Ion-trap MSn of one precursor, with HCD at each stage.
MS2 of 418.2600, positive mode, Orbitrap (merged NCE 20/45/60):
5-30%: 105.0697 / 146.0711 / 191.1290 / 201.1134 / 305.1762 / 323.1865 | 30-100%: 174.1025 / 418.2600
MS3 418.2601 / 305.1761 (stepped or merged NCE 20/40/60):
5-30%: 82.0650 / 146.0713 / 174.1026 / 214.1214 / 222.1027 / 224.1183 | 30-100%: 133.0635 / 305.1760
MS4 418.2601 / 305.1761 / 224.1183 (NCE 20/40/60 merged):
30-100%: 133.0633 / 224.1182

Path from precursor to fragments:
C25H32N5O+, minus C6H11NO gives C19H21N4+, minus C5H7N gives C14H14N3+
{"adduct": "[M+H]+", "formula": "C25H31N5O", "smiles": "O=C(CCc1ccccc1)N1CCCC2(C1)Nc1cccnc1N=C2NC1CCCC1"}
